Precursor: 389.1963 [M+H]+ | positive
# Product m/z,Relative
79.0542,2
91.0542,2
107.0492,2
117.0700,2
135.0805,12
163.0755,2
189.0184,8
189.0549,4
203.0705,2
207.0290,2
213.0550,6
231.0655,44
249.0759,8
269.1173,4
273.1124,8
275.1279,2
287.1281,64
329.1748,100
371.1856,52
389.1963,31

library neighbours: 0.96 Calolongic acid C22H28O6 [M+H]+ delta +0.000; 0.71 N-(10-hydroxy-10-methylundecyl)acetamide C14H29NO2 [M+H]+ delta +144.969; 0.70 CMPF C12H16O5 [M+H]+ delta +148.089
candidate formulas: C22H28O6 (+1.1 ppm), C13H22F2N10O2 (-1.3 ppm), C17H28F4O5 (+4.5 ppm); 45 CHNOPSFCl formulas within 5 ppm
formula: C22H28O6
name: Isoapetalic acid
smiles: CC1(C)C=Cc2c(O)c3c(c(C(CCC)CC(=O)O)c2O1)OC(C)C(C)C3=O
reported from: Calophyllum pinetorum, Calophyllum blancoi, Calophyllum apetalum, among others
instrument: Orbitrap ID-X, MSn scans merged into one pseudo-MS2
collision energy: NCE 20/30/40/60 merged
